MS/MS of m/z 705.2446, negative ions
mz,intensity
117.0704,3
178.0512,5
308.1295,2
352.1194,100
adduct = [2M-H]-
neutral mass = 353.1263
formula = C20H19NO5
rdbe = 12
smiles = c1ccc2c(c1C(=O)N1CC(C(=O)O)C(c3ccccc3)C1)OCCO2
instrument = Bruker timsTOF Pro 2
collision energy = 40 eV
ccs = 255.5
